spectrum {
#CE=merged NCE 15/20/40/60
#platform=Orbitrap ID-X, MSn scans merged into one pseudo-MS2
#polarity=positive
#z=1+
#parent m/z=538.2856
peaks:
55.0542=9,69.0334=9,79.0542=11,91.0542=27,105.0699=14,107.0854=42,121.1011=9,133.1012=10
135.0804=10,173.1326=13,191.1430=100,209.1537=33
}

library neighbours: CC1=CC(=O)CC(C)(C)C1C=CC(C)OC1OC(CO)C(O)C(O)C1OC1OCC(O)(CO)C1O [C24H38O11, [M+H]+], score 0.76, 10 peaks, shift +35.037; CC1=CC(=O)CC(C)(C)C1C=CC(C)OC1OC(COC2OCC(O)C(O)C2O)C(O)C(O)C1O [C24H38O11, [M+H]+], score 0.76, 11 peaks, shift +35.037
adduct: [M+NH4]+
formula: C24H40O12
np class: Terpenoids / Apocarotenoids / Megastigmanes
smiles: CC(C=CC1(O)C(C)CC(=O)CC1(C)C)OC1OC(COC2OCC(O)C(O)C2O)C(O)C(O)C1O
